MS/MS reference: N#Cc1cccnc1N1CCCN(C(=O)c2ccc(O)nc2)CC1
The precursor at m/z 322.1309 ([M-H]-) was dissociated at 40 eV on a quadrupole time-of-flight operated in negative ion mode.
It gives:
201.115[1.00],118.042[0.54],94.030[0.26],144.057[0.21],322.133[0.19],163.051[0.16],93.022[0.14],130.041[0.10]
CCS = 180.3
